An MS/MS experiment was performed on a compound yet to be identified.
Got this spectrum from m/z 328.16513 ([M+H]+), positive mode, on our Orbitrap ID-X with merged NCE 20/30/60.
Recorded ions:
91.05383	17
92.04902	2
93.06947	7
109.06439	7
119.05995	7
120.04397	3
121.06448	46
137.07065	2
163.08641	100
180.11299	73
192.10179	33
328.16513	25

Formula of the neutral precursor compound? C18H21N3O3. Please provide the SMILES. COc1ccccc1CC(=O)NCCn1nc(C2CC2)ccc1=O.
